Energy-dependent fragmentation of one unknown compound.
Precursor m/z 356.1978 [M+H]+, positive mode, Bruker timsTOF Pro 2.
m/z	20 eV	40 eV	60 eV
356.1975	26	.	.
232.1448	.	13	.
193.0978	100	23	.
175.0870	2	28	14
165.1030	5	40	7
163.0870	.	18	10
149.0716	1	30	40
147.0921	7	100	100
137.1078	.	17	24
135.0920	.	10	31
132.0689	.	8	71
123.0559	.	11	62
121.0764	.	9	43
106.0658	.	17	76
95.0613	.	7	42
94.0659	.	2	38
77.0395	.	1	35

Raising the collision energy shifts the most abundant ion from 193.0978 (C10H13N2O2+) to 147.0921 (C9H11N2+).
Fragments: 232.1448 C13H18N3O+, 193.0978 C10H13N2O2+, 175.0870 C10H11N2O+, 165.1030 C9H13N2O+, 163.0870 C9H11N2O+, 149.0716 C8H9N2O+, 147.0921 C9H11N2+, 137.1078 C8H13N2+
Formula: C20H25N3O3
Smiles: Cn1cc(C(=O)N2Cc3ccccc3OCC2C)c(C2CCOCC2)n1
